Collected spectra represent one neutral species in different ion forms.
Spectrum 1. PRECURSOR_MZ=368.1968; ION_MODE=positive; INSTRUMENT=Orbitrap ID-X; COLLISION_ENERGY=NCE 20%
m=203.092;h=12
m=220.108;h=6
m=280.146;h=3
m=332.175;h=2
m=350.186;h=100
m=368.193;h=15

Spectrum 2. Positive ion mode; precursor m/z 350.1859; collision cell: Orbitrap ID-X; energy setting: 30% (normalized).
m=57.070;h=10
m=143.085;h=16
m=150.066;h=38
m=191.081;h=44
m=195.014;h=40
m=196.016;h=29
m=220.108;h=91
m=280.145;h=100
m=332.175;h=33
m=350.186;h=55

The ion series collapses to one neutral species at 367.1895 from 368.1968 as [M+H]+; 367.1892 from 350.1859 as [M+H-H2O]+.
1. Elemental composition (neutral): C21H25N3O3
2. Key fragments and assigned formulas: from the [M+H]+ precursor, 350.186 C21H24N3O2+; 220.108 C11H14N3O2+
3. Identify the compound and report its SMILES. CC(C)C(=O)Nc1cc(C(=O)N2CCC(O)(c3ccccc3)CC2)ccn1
